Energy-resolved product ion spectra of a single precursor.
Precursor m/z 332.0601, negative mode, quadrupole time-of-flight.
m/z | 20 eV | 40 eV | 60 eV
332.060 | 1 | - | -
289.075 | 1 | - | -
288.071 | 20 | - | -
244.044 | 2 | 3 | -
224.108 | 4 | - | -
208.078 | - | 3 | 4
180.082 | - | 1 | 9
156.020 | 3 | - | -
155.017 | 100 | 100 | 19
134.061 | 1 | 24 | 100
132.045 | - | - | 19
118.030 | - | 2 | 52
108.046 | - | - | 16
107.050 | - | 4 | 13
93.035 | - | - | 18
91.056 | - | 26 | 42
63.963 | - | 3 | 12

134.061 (C8H8NO-) becomes the base peak at high energy, while 155.017 (C7H7O2S-) holds that role at low energy.
Precursor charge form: [M-H]-. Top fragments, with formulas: 288.071 C15H14NO3S-; 155.017 C7H7O2S-; 134.061 C8H8NO-; 132.045 C8H6NO-; 118.030 C7H4NO-; 108.046 C6H6NO-; 107.050 C7H7O-; 93.035 C6H5O-. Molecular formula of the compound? C16H15NO5S. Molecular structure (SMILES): C1CN(S(=O)(=O)c2ccc(C)cc2C(=O)O)c2ccccc2O1. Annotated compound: 2-(3,4-dihydro-2H-1,4-benzoxazine-4-sulfonyl)-5-methylbenzoic acid.
